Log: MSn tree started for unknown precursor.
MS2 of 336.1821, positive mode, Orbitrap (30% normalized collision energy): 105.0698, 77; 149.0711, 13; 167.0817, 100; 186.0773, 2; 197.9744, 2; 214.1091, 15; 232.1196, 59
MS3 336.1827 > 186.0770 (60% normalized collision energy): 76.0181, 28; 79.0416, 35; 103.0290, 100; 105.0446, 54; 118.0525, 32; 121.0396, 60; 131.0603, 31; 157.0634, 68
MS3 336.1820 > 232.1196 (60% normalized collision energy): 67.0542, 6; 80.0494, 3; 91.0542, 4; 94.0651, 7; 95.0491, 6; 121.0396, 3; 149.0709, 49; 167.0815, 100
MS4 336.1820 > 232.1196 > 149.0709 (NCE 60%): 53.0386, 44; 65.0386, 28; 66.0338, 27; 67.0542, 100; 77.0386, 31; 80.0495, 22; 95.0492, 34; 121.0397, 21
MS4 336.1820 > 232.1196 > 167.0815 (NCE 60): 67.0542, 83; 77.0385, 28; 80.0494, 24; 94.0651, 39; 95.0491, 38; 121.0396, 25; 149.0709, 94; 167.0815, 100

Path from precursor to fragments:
C19H22N5O+ -(C10H14O)-> C9H8N5+
C19H22N5O+ -(C8H8)-> C11H14N5O+ -(C3H5N3)-> C8H9N2O+
{"adduct": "[M+H]+", "formula": "C19H21N5O", "smiles": "CC(c1ccccc1)n1ccc(NC(=O)c2n[nH]c3c2CCCC3)n1"}
